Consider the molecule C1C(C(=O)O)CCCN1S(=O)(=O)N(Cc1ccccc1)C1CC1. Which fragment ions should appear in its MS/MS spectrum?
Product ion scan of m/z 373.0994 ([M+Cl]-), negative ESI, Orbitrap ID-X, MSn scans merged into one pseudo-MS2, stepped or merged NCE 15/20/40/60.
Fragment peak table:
(63.9620 | 38) <O2S->
(64.9698 | 32) <HO2S->
(128.0719 | 2) <C6H10NO2->
(148.0438 | 55) <C5H10NO2S->
(293.1330 | 39) <C15H21N2O2S->
(337.1228 | 100) <C16H21N2O4S->
